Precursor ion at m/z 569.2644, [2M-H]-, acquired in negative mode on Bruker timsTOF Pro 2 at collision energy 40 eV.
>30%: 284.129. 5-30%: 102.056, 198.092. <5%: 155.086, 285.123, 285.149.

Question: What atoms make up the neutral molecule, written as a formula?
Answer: C17H19NO3
Question: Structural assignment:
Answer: CC(CNC(=O)CCc1ccc2ccccc2c1)C(=O)O
Question: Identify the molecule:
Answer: 2-methyl-3-[3-(naphthalen-2-yl)propanamido]propanoic acid
